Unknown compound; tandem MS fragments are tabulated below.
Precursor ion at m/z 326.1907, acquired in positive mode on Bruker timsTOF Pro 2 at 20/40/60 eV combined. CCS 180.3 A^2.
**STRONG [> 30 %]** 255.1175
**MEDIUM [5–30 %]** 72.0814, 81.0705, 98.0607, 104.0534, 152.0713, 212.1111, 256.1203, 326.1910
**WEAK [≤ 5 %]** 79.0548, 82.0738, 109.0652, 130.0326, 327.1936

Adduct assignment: [M+H]+
Give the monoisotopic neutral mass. 325.1824
MS2 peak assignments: 255.1175 C12H19N2O2S+, 212.1111 C11H18NOS+, 152.0713 C8H10NO2+, 104.0534 C4H10NS+, 98.0607 C5H8NO+, 81.0705 C6H9+, 79.0548 C6H7+, 72.0814 C4H10N+
Losses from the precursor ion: C4H9N (pyrrolidine) to 255.1175
So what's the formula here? C16H27N3O2S
What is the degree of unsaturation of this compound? 5
Output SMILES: O=C(NC1CCC(C(=O)N2CCSCC2)CC1)N1CCCC1
